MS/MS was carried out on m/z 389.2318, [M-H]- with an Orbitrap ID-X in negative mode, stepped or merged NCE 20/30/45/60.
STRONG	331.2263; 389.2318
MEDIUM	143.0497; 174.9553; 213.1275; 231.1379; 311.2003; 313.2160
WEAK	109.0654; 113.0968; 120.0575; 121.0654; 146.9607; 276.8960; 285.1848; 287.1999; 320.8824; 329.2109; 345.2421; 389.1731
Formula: C23H34O5
Fragments: 331.2263 C21H31O3-; 313.2160 C21H29O2-; 213.1275 C15H17O-
Rdbe: 7
Class: Benzenoids > Benzene and substituted derivatives > Phenoxyacetic acid derivatives
Smiles: CCCCCC(O)CCC1C(O)CC2Cc3c(cccc3OCC(=O)O)CC21
Name: Treprostinil
